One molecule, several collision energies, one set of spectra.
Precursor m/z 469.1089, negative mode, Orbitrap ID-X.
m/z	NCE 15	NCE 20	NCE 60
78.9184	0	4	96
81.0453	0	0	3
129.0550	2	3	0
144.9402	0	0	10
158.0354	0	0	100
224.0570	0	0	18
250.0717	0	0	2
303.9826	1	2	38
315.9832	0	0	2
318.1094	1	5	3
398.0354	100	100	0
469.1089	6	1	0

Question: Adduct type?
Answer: [M-H]-
Question: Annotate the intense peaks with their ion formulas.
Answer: 398.0354 C16H13BrN7O-; 303.9826 C11H7BrN5O-; 78.9184 Br-
Question: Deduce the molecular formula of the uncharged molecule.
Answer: C20H23BrN8O
Question: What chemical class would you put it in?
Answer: Benzenoids > Benzene and substituted derivatives > N-phenylureas
Question: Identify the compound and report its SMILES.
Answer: O=C(Nc1cccc(Nc2ncc(Br)c(NCCc3cnc[nH]3)n2)c1)N1CCCC1
